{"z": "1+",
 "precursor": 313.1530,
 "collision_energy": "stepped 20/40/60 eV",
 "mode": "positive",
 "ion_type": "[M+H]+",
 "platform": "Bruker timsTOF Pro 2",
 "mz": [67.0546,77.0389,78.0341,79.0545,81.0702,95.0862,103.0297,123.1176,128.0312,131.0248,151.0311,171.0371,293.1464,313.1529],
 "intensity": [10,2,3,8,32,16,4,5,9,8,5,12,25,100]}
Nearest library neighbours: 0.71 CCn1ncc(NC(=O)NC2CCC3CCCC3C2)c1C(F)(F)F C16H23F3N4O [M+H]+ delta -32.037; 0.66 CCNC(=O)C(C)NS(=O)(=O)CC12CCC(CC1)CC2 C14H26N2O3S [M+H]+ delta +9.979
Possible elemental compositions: C11H25FN4OS2 (+1.1 ppm), C16H19F3N2O (+2.5 ppm), C8H18F2N8O3 (-4.1 ppm), C9H22FN6O3P (-5.7 ppm), C12H26Cl2N4O (-8.5 ppm); 35 CHNOPSFCl formulas within 10 ppm
Best-fit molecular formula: C16H19F3N2O
Annotate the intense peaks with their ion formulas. 293.1464 C16H19F2N2O+, 95.0862 C7H11+, 81.0702 C6H9+
Give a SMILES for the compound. O=C(NCCC1CC2CCC1C2)c1cccnc1C(F)(F)F
Best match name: N-(2-{bicyclo[2.2.1]heptan-2-yl}ethyl)-2-(trifluoromethyl)pyridine-3-carboxamide
